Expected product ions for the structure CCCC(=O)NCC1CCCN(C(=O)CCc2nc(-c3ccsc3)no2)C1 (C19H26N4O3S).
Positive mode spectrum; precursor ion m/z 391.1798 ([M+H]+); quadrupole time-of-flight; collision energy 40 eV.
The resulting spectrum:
81.0701 (34), 96.0810 (25), 98.0967 (80), 100.0396 (24), 152.1076 (21), 179.0280 (100), 180.1025 (39), 185.1659 (20), 197.1292 (93), 207.0229 (50), 267.1712 (37), 321.1379 (40)
CCS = 186.2
